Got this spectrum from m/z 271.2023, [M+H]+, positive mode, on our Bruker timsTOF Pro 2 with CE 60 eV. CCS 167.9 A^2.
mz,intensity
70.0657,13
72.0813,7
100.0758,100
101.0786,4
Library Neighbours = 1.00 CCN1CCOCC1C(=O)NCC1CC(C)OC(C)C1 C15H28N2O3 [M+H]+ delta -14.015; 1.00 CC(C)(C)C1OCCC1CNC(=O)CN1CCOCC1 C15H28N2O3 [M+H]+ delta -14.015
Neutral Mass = 270.1943
Formula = C14H26N2O3
Diagnostic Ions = 100.0758 = methylene-morpholinium, 70.0657 = pyrrolinium (proline/pyrrolidine immonium)
Rdbe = 3
Smiles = CCCC1(CO)CCN(C(=O)CN2CCOCC2)C1
Name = 1-[3-(hydroxymethyl)-3-propylpyrrolidin-1-yl]-2-(morpholin-4-yl)ethan-1-one
